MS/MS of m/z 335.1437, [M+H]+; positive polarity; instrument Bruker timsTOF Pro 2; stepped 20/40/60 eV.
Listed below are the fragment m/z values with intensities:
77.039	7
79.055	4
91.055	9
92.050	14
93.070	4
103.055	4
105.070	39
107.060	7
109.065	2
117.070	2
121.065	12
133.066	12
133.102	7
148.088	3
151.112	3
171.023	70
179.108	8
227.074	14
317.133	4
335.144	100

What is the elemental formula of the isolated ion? C17H23N2O3S+. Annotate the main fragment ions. 227.074 C11H15O3S+; 133.102 C10H13+; 121.065 C8H9O+; 107.060 C6H7N2+; 105.070 C8H9+; 92.050 C6H6N+; 91.055 C7H7+; 77.039 C6H5+. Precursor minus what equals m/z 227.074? C6H8N2. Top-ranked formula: C17H22N2O3S. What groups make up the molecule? methoxy; sulfonamide; benzene ring; pyridine. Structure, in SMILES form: COc1cc(C)c(C(C)C)cc1S(=O)(=O)NCc1ccccn1.
